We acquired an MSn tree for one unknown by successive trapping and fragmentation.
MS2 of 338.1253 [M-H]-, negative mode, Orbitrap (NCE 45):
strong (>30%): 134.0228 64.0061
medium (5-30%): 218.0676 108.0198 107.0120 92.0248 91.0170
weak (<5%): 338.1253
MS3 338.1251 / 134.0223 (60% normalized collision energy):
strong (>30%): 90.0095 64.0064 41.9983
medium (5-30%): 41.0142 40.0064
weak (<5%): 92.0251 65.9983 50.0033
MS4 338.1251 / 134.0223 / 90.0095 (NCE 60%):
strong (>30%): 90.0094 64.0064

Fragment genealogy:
C17H16N5O3-, minus C12H14NO2 gives C5H2N4O-, minus CH2NO gives C4N3-
1. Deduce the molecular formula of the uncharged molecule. C17H17N5O3
2. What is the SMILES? CCOc1nccn2c(CNC(=O)c3ccc(C(C)=O)cc3)nnc12
